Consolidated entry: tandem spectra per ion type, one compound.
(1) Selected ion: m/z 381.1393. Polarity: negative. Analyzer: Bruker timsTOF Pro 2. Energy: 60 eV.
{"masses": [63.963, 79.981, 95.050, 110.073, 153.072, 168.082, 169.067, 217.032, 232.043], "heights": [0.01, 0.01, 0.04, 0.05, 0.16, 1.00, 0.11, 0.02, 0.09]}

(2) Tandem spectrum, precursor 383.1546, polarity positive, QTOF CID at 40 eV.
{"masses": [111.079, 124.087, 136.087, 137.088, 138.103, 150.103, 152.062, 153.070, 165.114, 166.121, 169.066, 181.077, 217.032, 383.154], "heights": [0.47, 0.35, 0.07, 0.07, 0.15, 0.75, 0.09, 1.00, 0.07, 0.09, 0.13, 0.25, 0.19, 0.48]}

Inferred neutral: 382.1466 from 381.1393 as [M-H]-; 382.1473 from 383.1546 as [M+H]+
- So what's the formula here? C20H22N4O2S
- Fragmentation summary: from the [M+H]+ precursor, 217.032 C12H9O2S+; 153.070 C12H9+; 150.103 C8H12N3+; 138.103 C7H12N3+; 124.087 C6H10N3+
- Structure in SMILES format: CCc1nc2n(n1)CC(NS(=O)(=O)c1ccc(-c3ccccc3)cc1)CC2
